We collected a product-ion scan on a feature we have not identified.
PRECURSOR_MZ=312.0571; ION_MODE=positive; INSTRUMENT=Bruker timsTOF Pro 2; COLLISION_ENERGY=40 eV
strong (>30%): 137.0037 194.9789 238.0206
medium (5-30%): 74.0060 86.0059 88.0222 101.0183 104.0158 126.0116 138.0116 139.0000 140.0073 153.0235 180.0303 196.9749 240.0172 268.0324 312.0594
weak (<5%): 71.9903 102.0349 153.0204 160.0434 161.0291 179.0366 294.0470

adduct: [M+H]+
formula: C13H14ClN3O2S
name: {4-[5-(2-chlorophenyl)-1,3,4-thiadiazol-2-yl]morpholin-2-yl}methanol
smiles: OCC1CN(c2nnc(-c3ccccc3Cl)s2)CCO1
